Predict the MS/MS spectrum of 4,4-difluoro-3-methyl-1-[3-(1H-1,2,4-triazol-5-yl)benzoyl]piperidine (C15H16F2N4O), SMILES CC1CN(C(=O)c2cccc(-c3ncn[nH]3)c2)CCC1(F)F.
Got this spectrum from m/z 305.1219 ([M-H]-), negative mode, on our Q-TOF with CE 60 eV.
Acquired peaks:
<pre>
115.0301;24
142.0322;2
142.0406;7
143.0487;100
144.0569;6
156.0562;3
169.0527;9
197.0474;32
199.0630;4
</pre>
Ion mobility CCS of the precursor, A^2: 234.9
